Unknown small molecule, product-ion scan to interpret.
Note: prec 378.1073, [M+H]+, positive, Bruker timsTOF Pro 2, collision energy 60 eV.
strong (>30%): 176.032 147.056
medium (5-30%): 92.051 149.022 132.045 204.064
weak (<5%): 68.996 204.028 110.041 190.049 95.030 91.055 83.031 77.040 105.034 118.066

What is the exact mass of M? 377.0987. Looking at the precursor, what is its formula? C18H15F3N3O3+. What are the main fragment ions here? 204.064 C9H9F3NO+, 204.028 C8H5F3NO2+, 176.032 C7H5F3NO+. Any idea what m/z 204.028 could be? C8H5F3NO2+. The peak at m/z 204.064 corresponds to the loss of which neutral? C9H6N2O2. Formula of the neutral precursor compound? C18H14F3N3O3. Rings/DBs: 12. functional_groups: amide, benzene ring, trifluoromethyl. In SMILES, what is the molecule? O=C(CCn1ncc(=O)c2ccccc21)Nc1ccc(OC(F)(F)F)cc1.
